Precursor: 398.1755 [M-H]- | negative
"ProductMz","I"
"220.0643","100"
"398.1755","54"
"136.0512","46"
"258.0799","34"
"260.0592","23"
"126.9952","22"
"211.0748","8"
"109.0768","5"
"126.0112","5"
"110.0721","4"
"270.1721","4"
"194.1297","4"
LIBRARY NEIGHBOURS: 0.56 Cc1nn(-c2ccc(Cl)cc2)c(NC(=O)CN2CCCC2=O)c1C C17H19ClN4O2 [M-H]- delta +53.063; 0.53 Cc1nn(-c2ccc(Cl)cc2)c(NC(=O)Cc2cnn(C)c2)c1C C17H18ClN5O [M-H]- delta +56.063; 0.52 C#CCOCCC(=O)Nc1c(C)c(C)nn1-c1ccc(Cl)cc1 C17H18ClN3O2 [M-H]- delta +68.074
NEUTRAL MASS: 399.1826
CANDIDATE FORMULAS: C21H26ClN5O (+0.5 ppm), C17H35FNO2PS2 (-0.8 ppm), C19H22FN7O2 (+2.2 ppm), C19H25N7OS (-3.4 ppm), C14H28F2N5O4P (-4.8 ppm); 46 CHNOPSFCl formulas within 5 ppm
FORMULA: C21H26ClN5O
PRECURSOR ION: C21H25ClN5O-
FRAGMENTS: 260.0592 C13H11ClN3O-; 258.0799 C14H13ClN3-; 220.0643 C11H11ClN3-; 136.0512 C6H6N3O-; 109.0768 C6H9N2-
SMILES: Cc1nn(-c2ccc(Cl)cc2)c(NC(=O)C(C)Cc2c(C)nn(C)c2C)c1C
INSTRUMENT: Orbitrap ID-X
COLLISION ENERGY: 45% (normalized)
